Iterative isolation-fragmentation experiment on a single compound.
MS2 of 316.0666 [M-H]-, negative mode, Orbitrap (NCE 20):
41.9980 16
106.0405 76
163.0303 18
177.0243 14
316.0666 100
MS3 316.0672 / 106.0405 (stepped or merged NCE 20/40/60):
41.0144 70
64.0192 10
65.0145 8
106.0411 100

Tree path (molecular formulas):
C14H11FN5OS-, minus C9H7FN2OS gives C5H4N3-
FORMULA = C14H12FN5OS
SMILES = Cc1cc(N)nc(SCc2nnc(-c3ccc(F)cc3)o2)n1
